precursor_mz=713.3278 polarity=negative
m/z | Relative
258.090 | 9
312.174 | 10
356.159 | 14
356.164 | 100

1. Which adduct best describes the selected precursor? [2M-H]-
2. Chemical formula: C19H23N3O4
3. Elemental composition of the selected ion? C38H45N6O8-
4. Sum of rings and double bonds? 10
5. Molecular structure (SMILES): c1cc(C(=O)N2CCCC2C(=O)O)cc(-c2noc(CC(C)(C)C)n2)c1
6. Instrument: Bruker timsTOF Pro 2
7. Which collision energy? 40 eV
8. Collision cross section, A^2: 255.0
